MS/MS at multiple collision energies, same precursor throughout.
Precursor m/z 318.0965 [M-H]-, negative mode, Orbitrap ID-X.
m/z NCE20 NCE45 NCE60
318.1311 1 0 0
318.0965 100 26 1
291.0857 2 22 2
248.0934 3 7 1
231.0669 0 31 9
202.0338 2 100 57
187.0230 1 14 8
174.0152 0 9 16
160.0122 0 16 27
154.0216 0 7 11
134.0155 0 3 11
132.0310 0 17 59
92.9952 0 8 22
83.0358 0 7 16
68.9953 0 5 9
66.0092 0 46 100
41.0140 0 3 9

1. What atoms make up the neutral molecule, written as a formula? C15H12F3N5
2. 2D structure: FC(F)(F)c1cc(NCC2Cc3ccccc32)n2ncnc2n1
